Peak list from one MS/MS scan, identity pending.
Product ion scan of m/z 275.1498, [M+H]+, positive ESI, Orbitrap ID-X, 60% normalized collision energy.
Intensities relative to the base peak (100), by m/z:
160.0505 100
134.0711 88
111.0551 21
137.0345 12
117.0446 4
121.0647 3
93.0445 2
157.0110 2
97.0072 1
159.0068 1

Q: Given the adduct [M+H]+, what is the neutral mass? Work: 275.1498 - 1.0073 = 274.1425 Da.
5 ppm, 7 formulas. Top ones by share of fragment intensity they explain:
C11H22ClF3N2 +0.6 ppm, 1%
C9H19ClN8 +1.5 ppm, 45%
C14H18N4O2 -1.6 ppm, 99%
C6H20ClFN8O -2.7 ppm, 49%
Note: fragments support C14H18N4O2 best. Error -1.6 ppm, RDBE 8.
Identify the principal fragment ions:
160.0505 C8H6N3O+, loss of C6H13NO
134.0711 C7H8N3+, loss of C7H11NO2
117.0446 C7H5N2+, loss of C7H14N2O2
111.0551 C5H7N2O+, loss of C9H12N2O
Fragmentation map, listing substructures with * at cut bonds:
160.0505 *C(=O)Nc1ccn2ccnc2c1
134.0711 *Nc1ccn2ccnc2c1
117.0446 *c1ccn2ccnc2c1
The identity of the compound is CC1(NC(=O)Nc2ccn3ccnc3c2)CCCOC1, formula C14H18N4O2.
